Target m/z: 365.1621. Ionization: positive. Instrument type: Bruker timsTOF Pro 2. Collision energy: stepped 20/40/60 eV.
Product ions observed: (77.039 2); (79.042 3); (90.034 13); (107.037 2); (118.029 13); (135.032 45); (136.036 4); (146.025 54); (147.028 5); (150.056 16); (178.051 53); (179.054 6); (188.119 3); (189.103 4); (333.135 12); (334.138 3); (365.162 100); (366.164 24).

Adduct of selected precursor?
[M+H]+
MolecularFormula:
C20H20N4O3
Compound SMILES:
COC(=O)Nc1cccc(C(=O)Nc2cc(C)nn2-c2ccc(C)cc2)c1
